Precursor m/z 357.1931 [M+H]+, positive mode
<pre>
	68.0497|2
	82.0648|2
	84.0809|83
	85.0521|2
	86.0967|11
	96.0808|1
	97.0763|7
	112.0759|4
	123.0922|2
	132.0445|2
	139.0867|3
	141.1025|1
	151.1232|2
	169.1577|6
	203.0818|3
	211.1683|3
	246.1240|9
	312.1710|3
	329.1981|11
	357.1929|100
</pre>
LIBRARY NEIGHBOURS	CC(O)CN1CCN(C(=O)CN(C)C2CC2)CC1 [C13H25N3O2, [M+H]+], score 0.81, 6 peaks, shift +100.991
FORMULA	C19H24N4O3
SMILES	c1cccc(C#N)c1OCC(=O)N1CCN(C2CCCCNC2=O)CC1
INSTRUMENT	Bruker timsTOF Pro 2
COLLISION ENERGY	20/40/60 eV combined
CCS	183.6
